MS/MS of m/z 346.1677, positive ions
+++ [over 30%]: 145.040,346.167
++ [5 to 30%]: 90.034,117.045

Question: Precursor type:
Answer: [M+H]+
Question: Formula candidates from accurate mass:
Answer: C18H24N3O2P (-0.6 ppm), C20H19N5O (+4.2 ppm), C17H23N5OS (-5.5 ppm), C10H25FN5O5P (+7.8 ppm); 47 CHNOPSFCl formulas within 10 ppm
Question: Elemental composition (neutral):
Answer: C20H19N5O
Question: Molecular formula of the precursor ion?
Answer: C20H20N5O+
Question: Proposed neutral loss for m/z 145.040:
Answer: C12H15N3
Question: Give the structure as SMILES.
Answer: c1(C#N)ccccc1N1CCCN(C(=O)c2cccc3cn[nH]c23)CC1
Question: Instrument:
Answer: Bruker timsTOF Pro 2
Question: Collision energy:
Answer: stepped 20/40/60 eV
Question: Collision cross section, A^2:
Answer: 177.8
